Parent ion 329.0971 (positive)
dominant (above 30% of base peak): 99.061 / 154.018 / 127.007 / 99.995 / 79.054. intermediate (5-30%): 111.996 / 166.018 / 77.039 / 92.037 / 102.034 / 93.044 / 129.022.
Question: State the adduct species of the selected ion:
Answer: [M+H]+
Question: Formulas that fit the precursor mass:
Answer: C14H15ClF2N4O (-1.3 ppm), C17H14ClFN4 (+2.2 ppm), C9H13ClN10O2 (-4.0 ppm), C13H20Cl2F2N2O (-6.9 ppm), C14H18ClFN4S (-8.1 ppm); 75 CHNOPSFCl formulas within 10 ppm
Question: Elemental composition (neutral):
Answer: C14H15ClF2N4O
Question: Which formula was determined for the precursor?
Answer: C14H16ClF2N4O+
Question: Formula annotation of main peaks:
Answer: 99.061 C6H8F+; 79.054 C6H7+
Question: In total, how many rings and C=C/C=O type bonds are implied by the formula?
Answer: 8
Question: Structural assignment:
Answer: O=C(NCc1nnc2c(Cl)cccn12)C1(C(F)F)CCCC1
Question: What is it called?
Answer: N-({8-chloro-[1,2,4]triazolo[4,3-a]pyridin-3-yl}methyl)-1-(difluoromethyl)cyclopentane-1-carboxamide
Question: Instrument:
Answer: Bruker timsTOF Pro 2
Question: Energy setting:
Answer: 60 eV
Question: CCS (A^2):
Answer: 169.7
